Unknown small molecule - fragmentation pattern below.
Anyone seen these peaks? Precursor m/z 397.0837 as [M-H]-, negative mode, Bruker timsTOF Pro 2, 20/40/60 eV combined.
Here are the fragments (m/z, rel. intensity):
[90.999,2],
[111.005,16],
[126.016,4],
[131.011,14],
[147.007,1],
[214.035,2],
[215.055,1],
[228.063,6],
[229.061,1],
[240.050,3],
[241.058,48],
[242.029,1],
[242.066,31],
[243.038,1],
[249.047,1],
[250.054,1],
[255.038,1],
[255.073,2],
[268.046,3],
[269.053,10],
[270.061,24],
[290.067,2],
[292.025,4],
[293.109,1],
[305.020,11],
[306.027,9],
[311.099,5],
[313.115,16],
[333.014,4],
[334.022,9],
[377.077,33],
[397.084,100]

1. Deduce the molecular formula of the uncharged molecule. C18H17F3N2O3S
2. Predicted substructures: lactam; aniline nitrogen; sulfonamide; benzene ring; aryl fluoride
3. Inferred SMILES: CCCN1C(=O)CCc2cc(NS(=O)(=O)c3c(F)cc(F)cc3F)ccc21
